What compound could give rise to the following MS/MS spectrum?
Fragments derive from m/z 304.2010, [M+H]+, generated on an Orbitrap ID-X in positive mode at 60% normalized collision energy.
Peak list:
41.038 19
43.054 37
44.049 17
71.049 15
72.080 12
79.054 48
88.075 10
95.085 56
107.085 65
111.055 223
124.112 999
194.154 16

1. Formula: C17H25N3O2
2. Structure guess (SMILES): Cc1cnc(OCC23CCCC2CN(C(=O)C(C)C)C3)nc1
3. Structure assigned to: 1-(3a-{[(5-methylpyrimidin-2-yl)oxy]methyl}-octahydrocyclopenta[c]pyrrol-2-yl)-2-methylpropan-1-one
